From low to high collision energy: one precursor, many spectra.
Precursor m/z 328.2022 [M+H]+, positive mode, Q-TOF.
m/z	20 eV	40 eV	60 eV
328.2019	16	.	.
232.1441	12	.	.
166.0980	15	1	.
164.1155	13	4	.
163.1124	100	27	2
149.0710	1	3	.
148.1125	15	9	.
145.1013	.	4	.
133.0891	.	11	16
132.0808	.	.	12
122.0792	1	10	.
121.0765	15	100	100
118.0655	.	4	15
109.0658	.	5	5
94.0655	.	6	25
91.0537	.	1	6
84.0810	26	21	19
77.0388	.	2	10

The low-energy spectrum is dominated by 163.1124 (C11H15O+), the high-energy spectrum by 121.0765 (C7H9N2+).
fragments: 232.1441 C13H18N3O+, 166.0980 C8H12N3O+, 163.1124 C11H15O+, 148.1125 C10H14N+, 133.0891 C9H11N+, 132.0808 C9H10N+, 121.0765 C7H9N2+, 118.0655 C8H8N+
formula: C19H25N3O2
smiles: CCc1ccc(C2CCCCN2C(=O)C2CCCc3[nH]ncc32)o1
